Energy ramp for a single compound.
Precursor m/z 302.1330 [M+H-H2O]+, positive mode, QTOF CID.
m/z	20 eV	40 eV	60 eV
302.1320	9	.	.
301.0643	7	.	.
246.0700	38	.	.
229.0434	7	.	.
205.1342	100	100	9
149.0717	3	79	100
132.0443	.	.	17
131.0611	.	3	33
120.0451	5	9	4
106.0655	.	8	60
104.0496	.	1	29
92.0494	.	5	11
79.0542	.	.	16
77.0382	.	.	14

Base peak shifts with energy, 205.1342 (C12H17N2O+) first, then 149.0717 (C8H9N2O+) at the top of the ramp.
FRAGMENTS: 246.0700 C12H12N3OS+, 205.1342 C12H17N2O+, 149.0717 C8H9N2O+, 132.0443 C8H6NO+, 131.0611 C8H7N2+, 106.0655 C7H8N+, 104.0496 C7H6N+, 92.0494 C6H6N+
FORMULA: C16H21N3O2S
NAME: N-tert-butyl-3-({[4-(hydroxymethyl)-1,3-thiazol-2-yl]methyl}amino)benzamide
SMILES: CC(C)(C)NC(=O)c1cccc(NCc2nc(CO)cs2)c1
